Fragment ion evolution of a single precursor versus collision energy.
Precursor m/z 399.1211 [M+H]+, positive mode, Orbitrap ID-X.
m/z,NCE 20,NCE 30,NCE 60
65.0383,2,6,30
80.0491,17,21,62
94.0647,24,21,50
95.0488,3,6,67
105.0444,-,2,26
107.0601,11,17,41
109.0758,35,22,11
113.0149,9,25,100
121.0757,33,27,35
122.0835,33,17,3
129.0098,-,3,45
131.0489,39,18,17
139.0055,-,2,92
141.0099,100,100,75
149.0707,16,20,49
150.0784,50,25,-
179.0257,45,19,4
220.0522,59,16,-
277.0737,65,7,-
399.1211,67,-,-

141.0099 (C7H6ClO+) dominates at low energy and 113.0149 (C6H6Cl+) at high energy.
1. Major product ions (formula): 141.0099 C7H6ClO+, 129.0098 C6H6ClO+, 113.0149 C6H6Cl+, 107.0601 C6H7N2+, 105.0444 C6H5N2+, 95.0488 C6H7O+, 80.0491 C5H6N+, 65.0383 C5H5+
2. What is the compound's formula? C20H19ClN4O3
3. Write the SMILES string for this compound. O=C(COc1ccc(Cl)cc1)N1CC(n2cc(COc3ccccc3)nn2)C1
